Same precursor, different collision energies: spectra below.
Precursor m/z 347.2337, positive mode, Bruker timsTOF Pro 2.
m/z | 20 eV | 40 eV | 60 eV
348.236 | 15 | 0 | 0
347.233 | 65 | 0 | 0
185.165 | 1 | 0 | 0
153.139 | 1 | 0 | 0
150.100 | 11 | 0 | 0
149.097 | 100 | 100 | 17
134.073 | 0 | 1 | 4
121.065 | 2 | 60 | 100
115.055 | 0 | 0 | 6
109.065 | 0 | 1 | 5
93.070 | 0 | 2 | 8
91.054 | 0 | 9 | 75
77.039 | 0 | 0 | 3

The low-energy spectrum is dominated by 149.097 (C10H13O+), the high-energy spectrum by 121.065 (C8H9O+).
{"adduct": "[M+H]+", "fragments": "149.097 C10H13O+, 121.065 C8H9O+, 91.054 C7H7+", "formula": "C20H30N2O3", "smiles": "C1CC(O)C(N2CCN(C(=O)C(C)(C)c3ccccc3OC)CC2)C1"}
